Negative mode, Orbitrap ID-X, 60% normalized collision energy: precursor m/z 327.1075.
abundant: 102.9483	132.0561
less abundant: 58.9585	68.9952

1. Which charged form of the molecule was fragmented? [M-H]-
2. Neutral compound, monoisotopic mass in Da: 328.1147
3. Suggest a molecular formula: C14H15F3N4O2
4. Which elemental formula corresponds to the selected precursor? C14H14F3N4O2-
5. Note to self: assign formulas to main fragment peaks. 132.0561 C7H6N3-; 68.9952 CF3-
6. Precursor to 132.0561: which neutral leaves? C7H8F3NO2
7. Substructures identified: alcohol, urea, pyridine, piperidine, imidazole, trifluoromethyl
8. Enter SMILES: FC(F)(F)C1(O)CCN(C(=O)Nc2ccn3ccnc3c2)CC1
